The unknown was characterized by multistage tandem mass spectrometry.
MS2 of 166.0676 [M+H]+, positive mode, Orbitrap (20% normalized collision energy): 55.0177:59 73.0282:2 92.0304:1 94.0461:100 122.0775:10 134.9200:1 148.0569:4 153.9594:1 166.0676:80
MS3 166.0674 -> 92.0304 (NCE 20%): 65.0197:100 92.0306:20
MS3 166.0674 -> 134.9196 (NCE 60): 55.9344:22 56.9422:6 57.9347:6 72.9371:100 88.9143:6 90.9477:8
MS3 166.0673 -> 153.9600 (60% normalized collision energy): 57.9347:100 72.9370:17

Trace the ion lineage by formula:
C6H10F2NO2+ -(C3H6O2)-> C3H4F2N+
Determine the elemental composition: C6H9F2NO2. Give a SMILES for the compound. C(C(F)F)N1CC(C(=O)O)C1. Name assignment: 1-(2,2-difluoroethyl)azetidine-3-carboxylic acid.
